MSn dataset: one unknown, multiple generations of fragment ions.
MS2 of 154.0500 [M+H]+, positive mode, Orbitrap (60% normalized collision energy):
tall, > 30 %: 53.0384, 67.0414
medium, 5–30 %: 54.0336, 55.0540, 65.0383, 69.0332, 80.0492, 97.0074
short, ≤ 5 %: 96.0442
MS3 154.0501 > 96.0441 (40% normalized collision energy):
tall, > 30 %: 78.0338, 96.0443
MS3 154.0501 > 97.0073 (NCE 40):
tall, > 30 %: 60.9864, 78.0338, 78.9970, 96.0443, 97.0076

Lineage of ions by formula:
C7H8NO3+ -(C2H2O2)-> C5H6NO+
1. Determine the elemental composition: C7H7NO3
2. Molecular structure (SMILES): O=C(O)c1ncc(C2CC2)o1
